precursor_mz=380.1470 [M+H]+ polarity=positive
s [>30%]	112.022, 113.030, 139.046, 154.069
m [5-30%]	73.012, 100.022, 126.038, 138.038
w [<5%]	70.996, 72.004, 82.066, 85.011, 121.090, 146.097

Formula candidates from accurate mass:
C12H23Cl2N9O (-1.4 ppm), C18H25N3O2S2 (+2.4 ppm), C13H27ClFNO8 (-3.2 ppm), C14H29Cl2F2N3S (-7.9 ppm); 103 CHNOPSFCl formulas within 10 ppm
Which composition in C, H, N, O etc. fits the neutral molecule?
C18H25N3O2S2
Which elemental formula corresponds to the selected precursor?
C18H26N3O2S2+
Structure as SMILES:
CCC(C)(NS(=O)(=O)c1ccc2c(c1)N(C)CCC2)c1nc(C)cs1
Instrument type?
Bruker timsTOF Pro 2
Collision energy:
60 eV
Collision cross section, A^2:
190.1
